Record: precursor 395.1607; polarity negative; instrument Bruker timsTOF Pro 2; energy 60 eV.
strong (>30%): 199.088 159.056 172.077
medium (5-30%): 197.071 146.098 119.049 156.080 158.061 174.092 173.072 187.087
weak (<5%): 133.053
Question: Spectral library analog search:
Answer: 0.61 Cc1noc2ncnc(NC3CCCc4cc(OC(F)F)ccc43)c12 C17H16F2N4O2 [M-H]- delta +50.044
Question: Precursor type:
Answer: [M-H]-
Question: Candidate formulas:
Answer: C22H24N2O5 (-1.4 ppm), C20H21FN6O2 (-7.6 ppm), C14H29ClN6O3S (-7.7 ppm), C13H29ClN8S2 (+8.7 ppm); 114 CHNOPSFCl formulas within 10 ppm
Question: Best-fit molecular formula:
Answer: C22H24N2O5
Question: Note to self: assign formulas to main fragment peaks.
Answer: 199.088 C12H11N2O-, 172.077 C11H10NO-, 159.056 C9H7N2O-
Question: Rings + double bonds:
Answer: 12
Question: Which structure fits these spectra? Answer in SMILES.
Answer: Cc1ccc(N2CCCC2=O)c(C(=O)NCCc2ccc(OCC(=O)O)cc2)c1
